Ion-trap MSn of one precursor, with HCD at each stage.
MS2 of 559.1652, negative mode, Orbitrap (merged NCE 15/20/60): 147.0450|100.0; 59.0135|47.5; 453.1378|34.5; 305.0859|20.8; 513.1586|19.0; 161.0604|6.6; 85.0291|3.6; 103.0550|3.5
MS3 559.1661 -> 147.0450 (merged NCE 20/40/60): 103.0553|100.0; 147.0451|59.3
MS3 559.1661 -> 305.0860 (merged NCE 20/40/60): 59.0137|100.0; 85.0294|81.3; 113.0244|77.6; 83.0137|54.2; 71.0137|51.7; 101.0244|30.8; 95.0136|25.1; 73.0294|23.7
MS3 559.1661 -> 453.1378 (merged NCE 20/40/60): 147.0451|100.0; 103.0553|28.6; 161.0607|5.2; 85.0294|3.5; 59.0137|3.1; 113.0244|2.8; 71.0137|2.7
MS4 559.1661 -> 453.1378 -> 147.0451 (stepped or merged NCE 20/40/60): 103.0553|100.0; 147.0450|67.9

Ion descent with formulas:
C24H31O15- -(C15H24O13)-> C9H7O2-
C24H31O15- -(C12H14O6)-> C12H17O9-
C24H31O15- -(C3H6O4)-> C21H25O11- -(C12H18O9)-> C9H7O2-
{"adduct": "[M+HCOO]-", "formula": "C23H30O13", "class": "Cinnamic acid esters", "smiles": "CC(=O)OC1C(CO)OC(CO)(OC2OC(COC(=O)C=Cc3ccccc3)C(O)C(O)C2O)C1O"}
